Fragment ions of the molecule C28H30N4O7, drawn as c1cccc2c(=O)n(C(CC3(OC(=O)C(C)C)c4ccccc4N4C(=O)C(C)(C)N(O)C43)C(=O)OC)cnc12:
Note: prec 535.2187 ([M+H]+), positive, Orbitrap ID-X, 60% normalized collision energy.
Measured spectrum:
30-100%: 58.065 [C3H8N+],147.055 [C8H7N2O+],160.063 [C9H8N2O+],185.071 [C11H9N2O+],185.108 [C12H13N2+],195.092,196.100,223.087 [C14H11N2O+]
